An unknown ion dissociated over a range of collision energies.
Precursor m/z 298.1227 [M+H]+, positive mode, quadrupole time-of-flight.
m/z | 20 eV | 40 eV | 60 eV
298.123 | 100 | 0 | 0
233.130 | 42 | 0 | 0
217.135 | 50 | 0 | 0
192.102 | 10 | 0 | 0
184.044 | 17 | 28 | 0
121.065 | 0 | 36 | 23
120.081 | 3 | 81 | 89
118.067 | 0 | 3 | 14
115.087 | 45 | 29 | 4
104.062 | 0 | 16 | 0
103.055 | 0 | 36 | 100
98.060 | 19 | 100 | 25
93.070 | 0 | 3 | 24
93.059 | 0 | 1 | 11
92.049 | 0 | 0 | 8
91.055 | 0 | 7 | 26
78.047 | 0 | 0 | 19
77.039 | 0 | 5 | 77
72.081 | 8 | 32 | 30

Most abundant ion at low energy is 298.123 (C13H20N3O3S+); at high energy it is 103.055 (C8H7+).
{"formula": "C13H19N3O3S", "smiles": "NS(=O)(=O)c1ccc(C(C)NC(=O)N2CCCC2)cc1", "name": "N-[1-(4-sulfamoylphenyl)ethyl]pyrrolidine-1-carboxamide"}
